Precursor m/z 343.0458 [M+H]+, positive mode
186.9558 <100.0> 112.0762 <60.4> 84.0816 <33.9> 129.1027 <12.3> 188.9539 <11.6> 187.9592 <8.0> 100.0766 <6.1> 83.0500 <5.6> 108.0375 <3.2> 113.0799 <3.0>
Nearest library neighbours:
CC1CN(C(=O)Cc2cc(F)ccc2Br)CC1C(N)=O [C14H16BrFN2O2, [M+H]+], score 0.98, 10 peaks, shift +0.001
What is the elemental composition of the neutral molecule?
C14H16BrFN2O2
Give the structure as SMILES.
CC1CN(C(=O)Cc2ccc(F)cc2Br)CC1C(N)=O
Instrument:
Bruker timsTOF Pro 2
Collision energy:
40 eV
CCS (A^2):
166.2
